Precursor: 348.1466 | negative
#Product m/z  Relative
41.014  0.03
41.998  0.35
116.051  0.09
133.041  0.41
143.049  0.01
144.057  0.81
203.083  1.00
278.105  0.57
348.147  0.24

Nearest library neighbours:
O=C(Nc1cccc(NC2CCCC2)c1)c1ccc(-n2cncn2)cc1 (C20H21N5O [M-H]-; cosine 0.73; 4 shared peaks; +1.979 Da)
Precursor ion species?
[M-H]-
Possible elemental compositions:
C19H19N5O2 (0.0 ppm), C11H20F5N5O2 (+0.5 ppm), C14H22F3N5S (-2.6 ppm), C9H25FN5O6P (+3.5 ppm); 26 CHNOPSFCl formulas within 5 ppm
Chemical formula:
C19H19N5O2
Which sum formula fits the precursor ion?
C19H18N5O2-
Deduced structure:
CC(C)C(=O)Nc1cccc(NC(=O)c2cccc(-c3ncn[nH]3)c2)c1
Instrument:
Orbitrap ID-X, MSn scans merged into one pseudo-MS2
Which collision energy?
stepped or merged NCE 20/40/45/60
